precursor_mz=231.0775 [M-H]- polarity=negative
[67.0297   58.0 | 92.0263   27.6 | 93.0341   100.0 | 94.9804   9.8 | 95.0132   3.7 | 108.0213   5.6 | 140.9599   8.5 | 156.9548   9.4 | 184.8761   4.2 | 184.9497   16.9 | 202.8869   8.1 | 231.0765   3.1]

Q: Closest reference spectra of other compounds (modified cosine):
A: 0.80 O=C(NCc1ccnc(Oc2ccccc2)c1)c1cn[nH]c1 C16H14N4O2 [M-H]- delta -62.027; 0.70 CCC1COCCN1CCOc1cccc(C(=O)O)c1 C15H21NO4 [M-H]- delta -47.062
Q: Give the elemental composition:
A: C12H12N2O3
Q: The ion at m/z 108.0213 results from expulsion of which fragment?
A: C6H7N2O
Q: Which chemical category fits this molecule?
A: Benzene and substituted derivatives / Benzoic acids and derivatives
Q: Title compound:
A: Dazoxiben
Q: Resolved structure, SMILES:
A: O=C(O)c1ccc(OCCn2ccnc2)cc1
Q: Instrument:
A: Orbitrap ID-X
Q: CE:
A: 30% (normalized)
